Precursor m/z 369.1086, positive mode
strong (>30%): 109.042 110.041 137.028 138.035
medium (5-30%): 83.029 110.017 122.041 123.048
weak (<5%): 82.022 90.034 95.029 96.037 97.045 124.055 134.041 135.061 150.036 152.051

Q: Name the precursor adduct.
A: [M+H]+
Q: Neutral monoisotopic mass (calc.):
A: 368.1006
Q: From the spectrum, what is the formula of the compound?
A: C17H18F2N2O3S
Q: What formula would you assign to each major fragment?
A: 138.035 C7H5FNO+
Q: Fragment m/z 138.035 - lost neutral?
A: C10H14FNO2S
Q: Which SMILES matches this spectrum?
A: Fc1ccc(NS(C)(=O)=O)c(C(=O)NC(C)Cc2ccccc2F)c1
Q: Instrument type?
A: Bruker timsTOF Pro 2
Q: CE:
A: 60 eV
Q: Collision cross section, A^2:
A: 175.8
